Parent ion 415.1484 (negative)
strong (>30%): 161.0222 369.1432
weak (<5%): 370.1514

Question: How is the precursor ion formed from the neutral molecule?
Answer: [M+HCOO]-
Question: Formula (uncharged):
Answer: C18H21F3N2O3
Question: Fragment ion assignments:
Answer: 369.1432 C18H20F3N2O3-, 161.0222 C7H4F3O-
Question: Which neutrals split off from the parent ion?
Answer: CH2O2 (formic acid from the adduct) to 369.1432
Question: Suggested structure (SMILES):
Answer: O=C(COc1ccccc1C(F)(F)F)NC1CCN(C(=O)C2CC2)CC1
Question: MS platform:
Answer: Bruker timsTOF Pro 2
Question: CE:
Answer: 20/40/60 eV combined
Question: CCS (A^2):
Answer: 198.1
